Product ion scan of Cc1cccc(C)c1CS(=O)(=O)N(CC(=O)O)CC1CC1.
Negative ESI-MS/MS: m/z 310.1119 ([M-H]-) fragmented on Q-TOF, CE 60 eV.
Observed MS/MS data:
Peak m/z	I (%)
63.9614	20
119.0859	7
128.0711	100
